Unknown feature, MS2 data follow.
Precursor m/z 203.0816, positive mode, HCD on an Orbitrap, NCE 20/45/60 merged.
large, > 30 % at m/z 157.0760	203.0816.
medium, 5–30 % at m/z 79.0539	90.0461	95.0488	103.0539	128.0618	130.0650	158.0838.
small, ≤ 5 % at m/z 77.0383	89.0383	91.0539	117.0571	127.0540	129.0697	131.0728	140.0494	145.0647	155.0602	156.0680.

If [M+H]+ is correct, the neutral compound is 203.0816 - 1.0073 = 202.0743 Da.
Candidate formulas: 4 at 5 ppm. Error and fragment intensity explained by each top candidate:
C11H10N2O2 +0.5 ppm, 100%
C8H14ClF3 +3.5 ppm, 0%
C6H13F3N2S -4.1 ppm, 0%
C6H11ClN6 +4.7 ppm, 5%
C11H10N2O2 accounts for m/z 157.0760 as C10H9N2+, something the runner-up C6H11ClN6 cannot do.
Note: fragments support C11H10N2O2 best. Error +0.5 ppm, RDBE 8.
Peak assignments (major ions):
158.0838 C10H10N2+, loss of CHO2
157.0760 C10H9N2+, loss of formic acid (or H2O + CO) (CH2O2)
103.0539 C8H7+, loss of C3H4N2O2
90.0461 C7H6+, loss of C4H5N2O2
89.0383 C7H5+, loss of C4H6N2O2
79.0539 C6H7+, loss of C5H4N2O2
For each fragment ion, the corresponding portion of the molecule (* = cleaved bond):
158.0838 *Cc1ccc(-n2cccn2)cc1
157.0760 *Cc1ccc(-n2cccn2)cc1
90.0461 *Cc1ccc(*)cc1
89.0383 *Cc1ccc(*)cc1
Correct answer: O=C(O)Cc1ccc(-n2cccn2)cc1 with formula C11H10N2O2
